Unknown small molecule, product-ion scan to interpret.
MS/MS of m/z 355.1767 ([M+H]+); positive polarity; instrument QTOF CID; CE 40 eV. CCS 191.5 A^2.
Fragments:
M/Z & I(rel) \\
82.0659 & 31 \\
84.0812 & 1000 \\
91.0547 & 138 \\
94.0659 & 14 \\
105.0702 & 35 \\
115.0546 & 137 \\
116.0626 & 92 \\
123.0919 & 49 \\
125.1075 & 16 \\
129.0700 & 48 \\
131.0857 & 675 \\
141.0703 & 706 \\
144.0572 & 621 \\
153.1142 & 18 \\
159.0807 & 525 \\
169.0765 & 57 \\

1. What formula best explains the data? C19H22N4O3
2. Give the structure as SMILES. Cc1cccc(C2CC2C(=O)N2CCCC(n3cc(C(=O)O)nn3)C2)c1
